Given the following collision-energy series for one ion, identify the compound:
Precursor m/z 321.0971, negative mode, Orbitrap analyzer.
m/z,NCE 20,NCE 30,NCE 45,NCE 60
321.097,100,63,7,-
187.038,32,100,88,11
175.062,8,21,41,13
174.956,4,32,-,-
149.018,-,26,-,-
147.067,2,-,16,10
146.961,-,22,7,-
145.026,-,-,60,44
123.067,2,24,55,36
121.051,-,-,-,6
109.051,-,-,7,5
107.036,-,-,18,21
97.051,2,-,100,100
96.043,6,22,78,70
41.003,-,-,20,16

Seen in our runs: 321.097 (C15H12F3N4O-) tops the low-energy scan, 97.051 (C3H5N4-) tops the high-energy scan.
Q: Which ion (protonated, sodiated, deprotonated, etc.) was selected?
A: [M-H]-
Q: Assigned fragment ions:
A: 175.062 C8H7N4O-; 147.067 C7H7N4-; 145.026 C7H4F3-; 97.051 C3H5N4-; 96.043 C3H4N4-
Q: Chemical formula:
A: C15H13F3N4O
Q: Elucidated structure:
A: Cc1nc(NCc2ccc(-c3cccc(C(F)(F)F)c3)o2)n[nH]1
